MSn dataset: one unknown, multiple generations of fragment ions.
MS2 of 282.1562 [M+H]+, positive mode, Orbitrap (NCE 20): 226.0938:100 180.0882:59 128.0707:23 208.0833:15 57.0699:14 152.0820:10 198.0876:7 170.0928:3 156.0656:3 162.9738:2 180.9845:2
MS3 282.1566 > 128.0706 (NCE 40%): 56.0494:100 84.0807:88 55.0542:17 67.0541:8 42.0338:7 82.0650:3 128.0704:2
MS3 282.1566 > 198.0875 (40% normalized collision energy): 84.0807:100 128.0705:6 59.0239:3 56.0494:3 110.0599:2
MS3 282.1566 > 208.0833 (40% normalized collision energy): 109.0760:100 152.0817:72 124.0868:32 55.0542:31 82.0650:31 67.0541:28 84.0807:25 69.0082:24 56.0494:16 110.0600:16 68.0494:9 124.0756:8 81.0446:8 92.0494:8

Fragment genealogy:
C12H20N5O3+ -(C6H10N4O)-> C6H10NO2+
C12H20N5O3+ -(C4H10O)-> C8H10N5O2+
Which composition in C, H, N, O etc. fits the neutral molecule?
C12H19N5O3
Canonical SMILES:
CC(C)(C)n1nnc(C(=O)N2CCCCC2C(=O)O)n1
